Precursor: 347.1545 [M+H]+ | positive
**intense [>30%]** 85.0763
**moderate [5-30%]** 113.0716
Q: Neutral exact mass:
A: 346.1463
Q: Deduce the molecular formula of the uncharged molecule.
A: C17H22N4O2S
Q: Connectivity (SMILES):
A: N#Cc1c(NC(=O)CCN2CCNC(=O)C2)sc2c1CCCCC2
Q: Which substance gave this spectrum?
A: N-{3-cyano-4H,5H,6H,7H,8H-cyclohepta[b]thiophen-2-yl}-3-(3-oxopiperazin-1-yl)propanamide
Q: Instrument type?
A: Bruker timsTOF Pro 2
Q: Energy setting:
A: 60 eV
Q: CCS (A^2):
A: 186.5
